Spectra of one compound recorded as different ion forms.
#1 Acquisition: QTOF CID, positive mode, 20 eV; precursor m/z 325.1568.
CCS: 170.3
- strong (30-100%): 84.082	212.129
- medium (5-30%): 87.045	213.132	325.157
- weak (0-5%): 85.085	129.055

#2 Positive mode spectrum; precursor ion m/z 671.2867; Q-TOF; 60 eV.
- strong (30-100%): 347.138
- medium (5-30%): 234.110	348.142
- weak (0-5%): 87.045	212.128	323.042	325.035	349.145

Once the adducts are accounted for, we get 324.1495 from 325.1568 as [M+H]+, 324.1487 from 671.2867 as [2M+Na]+.
1. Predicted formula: C16H21FN2O4
2. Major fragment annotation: from the [M+H]+ precursor, 87.045 C4H7O2+; 84.082 C5H10N+
3. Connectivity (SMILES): O=C(CC1OCCCO1)N1CCCC(Oc2ncccc2F)C1
4. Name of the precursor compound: 2-(1,3-dioxan-2-yl)-1-{3-[(3-fluoropyridin-2-yl)oxy]piperidin-1-yl}ethan-1-one
